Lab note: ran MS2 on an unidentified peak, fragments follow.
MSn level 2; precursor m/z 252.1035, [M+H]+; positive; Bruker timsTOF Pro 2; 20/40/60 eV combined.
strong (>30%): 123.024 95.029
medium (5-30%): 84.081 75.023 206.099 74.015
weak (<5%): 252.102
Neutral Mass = 251.0958
Precursor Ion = C13H15FNO3+
Fragments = 206.099 C12H13FNO+; 123.024 C7H4FO+; 95.029 C6H4F+; 84.081 C5H10N+; 75.023 C6H3+
Formula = C13H14FNO3
Smiles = OC(=O)C1CCCCN1C(=O)c1ccc(F)cc1
